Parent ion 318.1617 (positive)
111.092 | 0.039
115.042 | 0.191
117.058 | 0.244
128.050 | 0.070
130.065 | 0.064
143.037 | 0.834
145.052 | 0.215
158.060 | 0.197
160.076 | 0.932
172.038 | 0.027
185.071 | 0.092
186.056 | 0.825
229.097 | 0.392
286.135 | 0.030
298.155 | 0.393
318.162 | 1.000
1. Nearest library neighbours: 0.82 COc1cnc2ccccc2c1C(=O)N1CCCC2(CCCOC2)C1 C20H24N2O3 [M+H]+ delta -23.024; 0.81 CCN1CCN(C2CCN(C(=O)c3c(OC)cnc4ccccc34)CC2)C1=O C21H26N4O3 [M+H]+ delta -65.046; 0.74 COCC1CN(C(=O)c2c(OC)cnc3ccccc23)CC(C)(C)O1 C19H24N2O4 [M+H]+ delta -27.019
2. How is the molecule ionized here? [M+H]+
3. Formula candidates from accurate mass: C17H20FN3O2 (+1.5 ppm), C15H25FNO3P (-3.7 ppm), C16H25ClFNO2 (-4.3 ppm), C20H19N3O (+5.1 ppm), C12H26F2NO4P (-7.3 ppm); 30 CHNOPSFCl formulas within 10 ppm
4. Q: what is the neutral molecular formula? C17H20FN3O2
5. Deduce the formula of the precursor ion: C17H21FN3O2+
6. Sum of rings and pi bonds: 9
7. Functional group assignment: amide; methoxy; secondary amine; benzene ring; pyridine
8. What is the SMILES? COc1cnc2ccccc2c1C(=O)N1CCNCC(C)(F)C1
9. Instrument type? Bruker timsTOF Pro 2
10. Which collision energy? stepped 20/40/60 eV
11. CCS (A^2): 171.2
